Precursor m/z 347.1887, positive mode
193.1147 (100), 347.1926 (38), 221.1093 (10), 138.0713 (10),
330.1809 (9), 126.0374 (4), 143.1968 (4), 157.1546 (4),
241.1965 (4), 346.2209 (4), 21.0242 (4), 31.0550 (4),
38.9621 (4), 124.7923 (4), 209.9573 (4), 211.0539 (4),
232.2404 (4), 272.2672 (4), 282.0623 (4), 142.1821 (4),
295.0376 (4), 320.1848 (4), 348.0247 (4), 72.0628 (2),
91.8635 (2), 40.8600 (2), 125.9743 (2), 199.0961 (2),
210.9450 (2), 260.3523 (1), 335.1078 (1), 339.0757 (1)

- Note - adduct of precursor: [M+H]+
- Which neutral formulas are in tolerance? C11H23FN10S (+0.7 ppm), C17H28ClFN2O2 (-2.6 ppm), C18H23FN4O2 (+2.7 ppm), C10H27FN6O4S (+4.5 ppm), C17H31ClN2OS (-9.1 ppm); 44 CHNOPSFCl formulas within 10 ppm
- Which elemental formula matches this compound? C18H23FN4O2
- Write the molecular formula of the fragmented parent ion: C18H24FN4O2+
- What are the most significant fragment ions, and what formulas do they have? 193.1147 C11H14FN2+; 138.0713 C8H9FN+; 31.0550 C2H7+
- What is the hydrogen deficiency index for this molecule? 9
- Connectivity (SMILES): Fc1ccccc1N1CCN(Cc2nnc(C3CCCOC3)o2)CC1
- Instrument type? Bruker timsTOF Pro 2
- Collision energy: 20 eV
- CCS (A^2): 260.2
